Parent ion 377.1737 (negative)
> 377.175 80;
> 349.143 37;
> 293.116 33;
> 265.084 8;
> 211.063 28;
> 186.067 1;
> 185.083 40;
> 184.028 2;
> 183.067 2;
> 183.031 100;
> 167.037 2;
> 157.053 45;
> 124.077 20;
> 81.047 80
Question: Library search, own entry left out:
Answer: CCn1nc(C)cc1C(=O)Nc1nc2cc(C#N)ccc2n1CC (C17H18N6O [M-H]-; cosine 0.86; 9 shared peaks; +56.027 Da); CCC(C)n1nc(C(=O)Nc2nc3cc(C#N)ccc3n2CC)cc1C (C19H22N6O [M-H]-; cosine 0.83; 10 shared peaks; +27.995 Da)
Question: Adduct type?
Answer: [M-H]-
Question: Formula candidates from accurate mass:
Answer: C22H25F3O2 (+0.8 ppm), C20H22N6O2 (+1.5 ppm), C10H28FN6O6P (+4.7 ppm), C20H24F6 (+7.3 ppm); 82 CHNOPSFCl formulas within 10 ppm
Question: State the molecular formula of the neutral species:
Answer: C20H22N6O2
Question: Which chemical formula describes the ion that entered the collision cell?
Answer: C20H21N6O2-
Question: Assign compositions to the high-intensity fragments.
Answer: 349.143 C18H17N6O2-, 185.083 C10H9N4-, 183.031 C9H3N4O-, 157.053 C8H5N4-, 81.047 C4H5N2-
Question: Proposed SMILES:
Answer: CCn1c(NC(=O)c2cc(C)nn2C2CCOCC2)nc2cc(C#N)ccc21
Question: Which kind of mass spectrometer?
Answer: Bruker timsTOF Pro 2
Question: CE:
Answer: 40 eV
Question: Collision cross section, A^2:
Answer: 199.7
